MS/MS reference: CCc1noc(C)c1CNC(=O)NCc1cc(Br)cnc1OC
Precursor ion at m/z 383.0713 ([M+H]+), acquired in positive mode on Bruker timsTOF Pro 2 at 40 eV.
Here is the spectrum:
- > 30 %: 112.077 [C6H10NO+], 169.961 [C6H5BrN+], 199.971 [C7H7BrNO+], 242.977 [C8H8BrN2O2+]
- 5–30 %: 96.045 [C5H6NO+], 167.082 [C8H11N2O2+], 171.976 [C6H7BrN+], 187.971 [C6H7BrNO+]
